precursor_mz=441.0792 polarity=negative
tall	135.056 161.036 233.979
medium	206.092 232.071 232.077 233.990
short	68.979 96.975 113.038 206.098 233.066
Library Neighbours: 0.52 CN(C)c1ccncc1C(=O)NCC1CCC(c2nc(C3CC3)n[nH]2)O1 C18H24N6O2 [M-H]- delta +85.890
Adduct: [M-H]-
Neutral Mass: 442.0866
Formula: C21H19ClN4O3S
Fragments: 233.979 C11H5ClNOS-, 232.071 C11H10N3O3-, 206.092 C10H12N3O2-, 161.036 C8H5N2O2-, 135.056 C7H7N2O-, 68.979 C3HS-
Smiles: NC(=O)CCNC(=O)c1cccc(NC(=O)Cc2csc(-c3ccccc3Cl)n2)c1
Instrument: Bruker timsTOF Pro 2
Collision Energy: 40 eV
Ccs: 210.8
